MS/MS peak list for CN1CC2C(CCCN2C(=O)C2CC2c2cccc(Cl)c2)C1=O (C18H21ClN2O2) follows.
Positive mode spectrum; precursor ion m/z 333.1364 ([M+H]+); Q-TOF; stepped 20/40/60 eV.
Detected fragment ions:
strong (>30%): 144.0577 155.1187 179.0268 333.1364
medium (5-30%): 115.0548 116.0627 161.0160
Ion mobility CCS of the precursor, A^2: 187.2
